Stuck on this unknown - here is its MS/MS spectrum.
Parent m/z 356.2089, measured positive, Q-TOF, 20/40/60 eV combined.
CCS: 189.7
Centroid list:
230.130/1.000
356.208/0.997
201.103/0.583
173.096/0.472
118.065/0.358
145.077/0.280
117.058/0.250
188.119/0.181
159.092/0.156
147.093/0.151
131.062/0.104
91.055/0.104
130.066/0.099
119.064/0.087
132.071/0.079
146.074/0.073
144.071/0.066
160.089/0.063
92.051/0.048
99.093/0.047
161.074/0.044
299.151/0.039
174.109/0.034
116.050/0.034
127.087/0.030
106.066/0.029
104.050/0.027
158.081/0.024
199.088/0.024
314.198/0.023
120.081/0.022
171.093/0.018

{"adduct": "[M+H]+", "formula": "C19H25N5O2", "smiles": "CC(C)Cc1noc(CNC2CC(=O)N(C3CC3)C2c2cccnc2)n1"}
